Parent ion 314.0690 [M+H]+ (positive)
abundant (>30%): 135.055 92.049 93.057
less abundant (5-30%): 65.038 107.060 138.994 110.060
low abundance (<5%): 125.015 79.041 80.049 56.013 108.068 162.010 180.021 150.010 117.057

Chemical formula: C16H12ClN3O2
Which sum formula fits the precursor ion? C16H13ClN3O2+
Marker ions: 125.015 = chlorobenzyl
Annotation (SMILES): O=C(NCc1cccnc1)c1cc(-c2ccccc2Cl)on1
MS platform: Orbitrap ID-X
Collision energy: 60% (normalized)
